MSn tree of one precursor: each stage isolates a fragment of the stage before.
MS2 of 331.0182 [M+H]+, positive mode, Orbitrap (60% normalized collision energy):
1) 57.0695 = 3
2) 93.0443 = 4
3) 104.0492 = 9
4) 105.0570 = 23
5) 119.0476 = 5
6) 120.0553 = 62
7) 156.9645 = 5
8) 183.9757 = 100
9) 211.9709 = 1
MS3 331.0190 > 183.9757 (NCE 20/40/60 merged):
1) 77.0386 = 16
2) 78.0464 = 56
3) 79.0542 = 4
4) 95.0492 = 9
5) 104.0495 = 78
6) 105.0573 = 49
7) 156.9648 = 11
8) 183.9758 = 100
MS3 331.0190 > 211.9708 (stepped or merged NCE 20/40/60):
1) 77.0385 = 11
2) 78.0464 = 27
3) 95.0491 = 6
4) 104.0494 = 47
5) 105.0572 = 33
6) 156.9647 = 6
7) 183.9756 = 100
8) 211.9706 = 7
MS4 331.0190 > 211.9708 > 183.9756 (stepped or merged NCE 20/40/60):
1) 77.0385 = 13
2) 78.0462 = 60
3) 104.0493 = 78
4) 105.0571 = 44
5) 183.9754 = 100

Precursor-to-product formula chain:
C14H12BrN4O+ -(C7H5N3O)-> C7H7BrN+
C14H12BrN4O+ -(C6H5N3)-> C8H7BrNO+ -(CO)-> C7H7BrN+
Question: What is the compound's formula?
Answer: C14H11BrN4O
Question: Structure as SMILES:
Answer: c1c(C)ccc(NC(=O)c2ccc3nccn3n2)c1Br
Question: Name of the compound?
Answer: N-(2-bromo-4-methylphenyl)imidazo[1,2-b]pyridazine-6-carboxamide
